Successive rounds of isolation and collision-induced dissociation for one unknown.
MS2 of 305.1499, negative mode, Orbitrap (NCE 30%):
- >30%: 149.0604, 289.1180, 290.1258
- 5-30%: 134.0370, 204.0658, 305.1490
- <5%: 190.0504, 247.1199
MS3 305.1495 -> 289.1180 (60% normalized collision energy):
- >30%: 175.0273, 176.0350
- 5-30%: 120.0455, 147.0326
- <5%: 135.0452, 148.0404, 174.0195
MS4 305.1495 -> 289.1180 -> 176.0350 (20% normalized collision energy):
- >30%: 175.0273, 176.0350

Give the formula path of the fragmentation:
C16H21N2O4- -(CH4)-> C15H17N2O4- -(C6H11NO)-> C9H6NO3-
Adduct: [M-H]-
Formula: C16H22N2O4
Class: Phenylpropanoids and polyketides > Cinnamic acids and derivatives > Hydroxycinnamic acids and derivatives
Smiles: COc1cc(C=CC(=O)NCCCCNC(C)=O)ccc1O
Name: (E)-N-(4-acetamidobutyl)-3-(4-hydroxy-3-methoxyphenyl)prop-2-enamide
